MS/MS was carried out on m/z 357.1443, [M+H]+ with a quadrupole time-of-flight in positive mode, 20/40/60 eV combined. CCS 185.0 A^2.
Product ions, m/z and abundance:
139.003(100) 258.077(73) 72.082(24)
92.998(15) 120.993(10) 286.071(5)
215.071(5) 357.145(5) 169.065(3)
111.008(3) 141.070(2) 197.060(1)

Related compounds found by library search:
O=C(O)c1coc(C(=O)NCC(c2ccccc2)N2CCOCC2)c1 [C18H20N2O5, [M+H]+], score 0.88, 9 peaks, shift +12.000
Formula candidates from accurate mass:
C19H20N2O5 (-0.6 ppm), C12H20N8O3S (-2.5 ppm), C17H17FN6O2 (-7.5 ppm), C15H26ClFO6 (-8.9 ppm); 82 CHNOPSFCl formulas within 10 ppm
Predicted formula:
C19H20N2O5
What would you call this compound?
5-{[1-oxo-3-phenyl-1-(pyrrolidin-1-yl)propan-2-yl]carbamoyl}furan-3-carboxylic acid
Compound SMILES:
O=C(O)c1coc(C(=O)NC(Cc2ccccc2)C(=O)N2CCCC2)c1
